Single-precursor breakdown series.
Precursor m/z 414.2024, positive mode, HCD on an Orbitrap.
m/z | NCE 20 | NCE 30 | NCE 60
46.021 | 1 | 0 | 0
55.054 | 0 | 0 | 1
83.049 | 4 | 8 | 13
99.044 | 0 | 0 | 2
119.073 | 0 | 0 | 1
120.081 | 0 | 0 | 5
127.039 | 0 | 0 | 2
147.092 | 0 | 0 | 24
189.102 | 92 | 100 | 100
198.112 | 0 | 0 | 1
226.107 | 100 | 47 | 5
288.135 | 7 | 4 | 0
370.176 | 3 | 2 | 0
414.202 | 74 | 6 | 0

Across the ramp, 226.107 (C11H16NO4+) is the base peak at the low end and 189.102 (C11H13N2O+) at the high end.
Adduct: [M+H]+
Formula: C22H27N3O5
Smiles: N1(C(=O)C2CC(=O)N(c3ccc4c(c3)CCN4C(C)=O)C2)CCC2(CC1)OCCO2
Name: 1-(1-ACETYL-2,3-DIHYDRO-1H-INDOL-5-YL)-4-{1,4-DIOXA-8-AZASPIRO[4.5]DECANE-8-CARBONYL}PYRROLIDIN-2-ONE
